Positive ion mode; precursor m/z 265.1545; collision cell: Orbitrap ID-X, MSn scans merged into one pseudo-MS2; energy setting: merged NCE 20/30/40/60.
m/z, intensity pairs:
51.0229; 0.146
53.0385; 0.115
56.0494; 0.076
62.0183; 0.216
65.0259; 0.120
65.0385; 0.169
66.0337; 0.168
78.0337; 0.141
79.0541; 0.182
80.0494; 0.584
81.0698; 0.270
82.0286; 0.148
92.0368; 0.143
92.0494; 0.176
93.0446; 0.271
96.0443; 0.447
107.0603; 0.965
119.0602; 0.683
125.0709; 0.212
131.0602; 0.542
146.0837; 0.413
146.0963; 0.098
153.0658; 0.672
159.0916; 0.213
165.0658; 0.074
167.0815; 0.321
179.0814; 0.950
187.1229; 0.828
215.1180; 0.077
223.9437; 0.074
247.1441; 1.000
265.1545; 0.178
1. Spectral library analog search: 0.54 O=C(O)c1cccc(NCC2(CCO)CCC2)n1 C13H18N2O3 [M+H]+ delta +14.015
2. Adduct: [M+H]+
3. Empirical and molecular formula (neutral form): C14H20N2O3
4. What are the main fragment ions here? 247.1441 C14H19N2O2+; 187.1229 C12H15N2+; 179.0814 C9H11N2O2+; 153.0658 C7H9N2O2+; 131.0602 C8H7N2+; 119.0602 C7H7N2+; 107.0603 C6H7N2+; 80.0494 C5H6N+
5. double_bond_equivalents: 6
6. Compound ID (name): methyl 6-{[(2-hydroxycyclopentyl)methyl](methyl)amino}pyridine-2-carboxylate
7. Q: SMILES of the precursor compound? COC(=O)c1cccc(N(C)CC2CCCC2O)n1
